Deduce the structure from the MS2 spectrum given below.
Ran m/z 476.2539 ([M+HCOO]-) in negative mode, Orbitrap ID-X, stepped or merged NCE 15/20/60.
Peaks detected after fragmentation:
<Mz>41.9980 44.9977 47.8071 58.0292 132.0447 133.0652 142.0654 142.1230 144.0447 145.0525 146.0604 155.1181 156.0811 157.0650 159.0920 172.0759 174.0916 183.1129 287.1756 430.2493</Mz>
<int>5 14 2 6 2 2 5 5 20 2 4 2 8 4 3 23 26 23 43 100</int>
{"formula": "C27H33N3O2", "smiles": "CC(C)CCNC(=O)C1(C)CCc2ccccc2C(=O)N1CCc1c[nH]c2ccccc12"}
